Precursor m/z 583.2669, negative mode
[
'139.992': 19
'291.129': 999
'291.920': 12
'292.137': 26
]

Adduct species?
[2M-H]-
Chemical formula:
C14H20N4OS
Structure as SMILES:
O=C(CSc1nnc[nH]1)NC12CC3CC(CC(C3)C1)C2
MS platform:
Bruker timsTOF Pro 2
Collision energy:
40 eV
Collision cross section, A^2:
238.0
